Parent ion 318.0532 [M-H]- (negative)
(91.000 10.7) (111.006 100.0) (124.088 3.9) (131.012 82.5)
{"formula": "C12H12F3N3O2S", "fragments": "131.012 C6H2F3-, 124.088 C6H10N3-, 111.006 C6HF2-", "rdbe": "7", "smiles": "CC(C)c1cc(NS(=O)(=O)c2cc(F)c(F)c(F)c2)[nH]n1", "instrument": "Bruker timsTOF Pro 2", "collision_energy": "60 eV", "ccs": "163.7"}
